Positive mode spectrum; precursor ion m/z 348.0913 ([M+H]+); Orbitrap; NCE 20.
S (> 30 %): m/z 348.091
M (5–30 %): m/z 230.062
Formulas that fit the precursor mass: C18H13N5OS (-0.2 ppm), C10H15ClFN9S (-1.0 ppm), C12H16Cl2FN7 (+3.4 ppm); 39 CHNOPSFCl formulas within 5 ppm. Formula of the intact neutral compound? C18H13N5OS. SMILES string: c1ccc(Cc2nnc3sc(Cc4noc5ccccc45)nn23)cc1.
